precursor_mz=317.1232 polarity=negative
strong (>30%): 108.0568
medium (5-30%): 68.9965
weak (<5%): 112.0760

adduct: [M-H]-
neutral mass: 318.1304
candidate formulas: C13H17F3N4O2 (+0.4 ppm), C12H24F2O5S (-2.4 ppm), C9H19N8O3P (-4.1 ppm), C12H22ClF3N2O2 (-5.4 ppm); 47 CHNOPSFCl formulas within 10 ppm
formula: C13H17F3N4O2
precursor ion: C13H16F3N4O2-
smiles: Cc1nccc(NC(=O)N2CCCC(O)(C(F)(F)F)CC2)n1
name: 4-hydroxy-N-(2-methylpyrimidin-4-yl)-4-(trifluoromethyl)azepane-1-carboxamide
instrument: Bruker timsTOF Pro 2
collision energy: 40 eV
ccs: 166.8
